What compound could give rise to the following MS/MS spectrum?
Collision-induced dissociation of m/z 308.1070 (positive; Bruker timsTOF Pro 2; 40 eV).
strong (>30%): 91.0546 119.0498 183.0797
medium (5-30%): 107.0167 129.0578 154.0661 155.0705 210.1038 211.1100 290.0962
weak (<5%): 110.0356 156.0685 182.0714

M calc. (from [M+H]+): 308.1070 - 1.0073 = 307.0997 Da
Elemental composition C14H17N3O3S (+2.2 ppm, RDBE 8), picked from 45 formulas within 10 ppm.
Diagnostic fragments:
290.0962 C14H16N3O2S+, loss of water (H2O)
210.1038 C13H12N3+, loss of CH6O3S
182.0714 C11H8N3+, loss of C3H10O3S
119.0498 C8H7O+, loss of C6H11N3O2S
110.0356 C4H4N3O+, loss of C10H14O2S
107.0167 C3H7O2S+, loss of C11H11N3O
91.0546 C7H7+, loss of C7H11N3O3S
Substructures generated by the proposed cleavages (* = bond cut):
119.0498 *C(=O)c1ccccc1C
110.0356 *C(=O)Nc1ccn(*)n1
107.0167 *CCS(C)(=O)=O
91.0546 *c1ccccc1C
These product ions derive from Cc1ccccc1C(=O)Nc1ccn(CCS(C)(=O)=O)n1, molecular formula C14H17N3O3S.
